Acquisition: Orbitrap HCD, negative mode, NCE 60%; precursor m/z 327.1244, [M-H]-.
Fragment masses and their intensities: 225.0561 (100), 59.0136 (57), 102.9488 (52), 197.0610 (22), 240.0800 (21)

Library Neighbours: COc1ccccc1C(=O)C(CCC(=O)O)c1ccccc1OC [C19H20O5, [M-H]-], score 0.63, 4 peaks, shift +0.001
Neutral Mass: 328.1311
Formula: C19H20O5
Diagnostic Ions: 59.0136 = acetate or sugar cross-ring ion
Class: Phenylpropanoids and polyketides / Stilbenes
Groups: carboxylic acid; ketone; methoxy; benzene ring
Smiles: COc1ccc(C(=O)C(CCC(=O)O)c2ccc(OC)cc2)cc1
